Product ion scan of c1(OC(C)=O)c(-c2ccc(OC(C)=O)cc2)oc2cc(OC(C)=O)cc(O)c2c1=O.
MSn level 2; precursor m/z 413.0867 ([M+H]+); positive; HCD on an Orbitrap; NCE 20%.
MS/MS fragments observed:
287.0559 <0.02>
329.0655 <0.45> (C17H13O7+)
371.0757 <1.00> (C19H15O8+)
